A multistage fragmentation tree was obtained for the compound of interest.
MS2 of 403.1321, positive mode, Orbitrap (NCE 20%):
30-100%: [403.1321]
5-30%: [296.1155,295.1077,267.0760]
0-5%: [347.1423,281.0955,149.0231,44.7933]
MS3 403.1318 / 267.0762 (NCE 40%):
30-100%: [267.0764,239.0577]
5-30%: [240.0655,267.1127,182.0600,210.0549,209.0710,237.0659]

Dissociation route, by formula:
C20H23N2O5S+, minus C5H12O2S gives C15H11N2O3+
Adduct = [M+H]+
Formula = C20H22N2O5S
Smiles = CCCS(=O)(=O)N1CCCc2ccc(NC(=O)c3ccc4c(c3)OCO4)cc21
